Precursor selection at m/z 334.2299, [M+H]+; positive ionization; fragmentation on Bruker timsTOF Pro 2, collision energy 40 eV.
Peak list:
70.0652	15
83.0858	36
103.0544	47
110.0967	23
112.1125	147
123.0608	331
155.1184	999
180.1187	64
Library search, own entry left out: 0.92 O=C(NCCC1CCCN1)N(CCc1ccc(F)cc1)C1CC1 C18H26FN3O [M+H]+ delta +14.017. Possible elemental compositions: C17H33FNO2P (-2.0 ppm), C19H28FN3O (+2.9 ppm), C18H36ClNS (-9.2 ppm); 14 CHNOPSFCl formulas within 10 ppm. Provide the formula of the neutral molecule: C19H28FN3O. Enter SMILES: C1CNCCC1(C)CNC(=O)N(CCc1ccc(F)cc1)C1CC1.
